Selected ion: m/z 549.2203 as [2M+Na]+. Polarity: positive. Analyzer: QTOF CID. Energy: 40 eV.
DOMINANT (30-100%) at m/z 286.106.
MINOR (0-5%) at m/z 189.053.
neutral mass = 263.1158
precursor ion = C28H34N2NaO8+
fragments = 286.106 C14H17NNaO4+
formula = C14H17NO4
rdbe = 7
groups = carboxylic acid; amide; benzene ring; pyrrolidine
smiles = Cc1ccc(OCC(=O)N2CCCC2C(=O)O)cc1
